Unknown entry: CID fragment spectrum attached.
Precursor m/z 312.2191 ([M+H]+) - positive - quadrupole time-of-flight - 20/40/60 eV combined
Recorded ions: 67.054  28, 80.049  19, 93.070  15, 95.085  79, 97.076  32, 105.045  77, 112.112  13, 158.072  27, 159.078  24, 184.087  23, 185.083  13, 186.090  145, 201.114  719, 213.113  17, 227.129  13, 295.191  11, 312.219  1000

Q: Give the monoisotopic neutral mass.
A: 311.2110
Q: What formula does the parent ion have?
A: C18H26N5+
Q: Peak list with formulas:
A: 201.114 C11H13N4+, 186.090 C10H10N4+, 95.085 C7H11+
Q: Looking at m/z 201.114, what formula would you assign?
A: C11H13N4+
Q: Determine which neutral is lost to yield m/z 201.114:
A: C7H13N
Q: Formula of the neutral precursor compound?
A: C18H25N5
Q: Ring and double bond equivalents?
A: 9
Q: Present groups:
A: primary amine; aniline nitrogen; pyridine; pyrimidine
Q: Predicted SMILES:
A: CCc1cc(NC2CCC(CN)CC2)nc(-c2ccncc2)n1
